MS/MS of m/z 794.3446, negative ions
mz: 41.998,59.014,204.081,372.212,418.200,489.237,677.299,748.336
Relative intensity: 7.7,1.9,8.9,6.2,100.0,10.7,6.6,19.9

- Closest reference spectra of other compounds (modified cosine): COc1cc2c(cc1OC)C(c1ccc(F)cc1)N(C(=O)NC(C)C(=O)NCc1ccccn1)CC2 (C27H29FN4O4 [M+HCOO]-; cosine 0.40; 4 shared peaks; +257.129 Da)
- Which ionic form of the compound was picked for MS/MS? [M+HCOO]-
- Write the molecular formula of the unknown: C39H51N5O8S
- Peak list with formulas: 748.336 C39H50N5O8S-; 418.200 C18H32N3O6S-; 41.998 CNO-
- Neutral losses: CH2O2 (formic acid from the adduct) to 748.336
- Which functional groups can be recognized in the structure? amide, urea, thioether, benzene ring, alkyne
- What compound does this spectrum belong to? DBCO-PEG4-Biotin
- Resolved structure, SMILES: O=C(CCCCC1SCC2NC(=O)NC21)NCCOCCOCCOCCOCCC(=O)NCCC(=O)N1Cc2ccccc2C#Cc2ccccc21
- Instrument: Orbitrap ID-X, MSn scans merged into one pseudo-MS2
- CE: NCE 15/20/40/60 merged
